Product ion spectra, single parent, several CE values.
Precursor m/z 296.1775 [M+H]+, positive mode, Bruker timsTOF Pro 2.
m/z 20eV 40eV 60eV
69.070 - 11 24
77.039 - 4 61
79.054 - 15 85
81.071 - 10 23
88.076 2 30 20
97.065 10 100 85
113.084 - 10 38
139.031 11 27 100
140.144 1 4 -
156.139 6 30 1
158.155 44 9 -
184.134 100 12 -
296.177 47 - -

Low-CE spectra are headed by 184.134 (C10H18NO2+); high-CE spectra are headed by 139.031 (C6H4FN2O+).
FRAGMENTS	184.134 C10H18NO2+, 158.155 C9H20NO+, 156.139 C9H18NO+, 139.031 C6H4FN2O+, 113.084 C6H11NO+, 97.065 C6H9O+, 88.076 C4H10NO+, 81.071 C6H9+
FORMULA	C15H22FN3O2
SMILES	CCCN(CC1CCCCO1)C(=O)Nc1ccncc1F
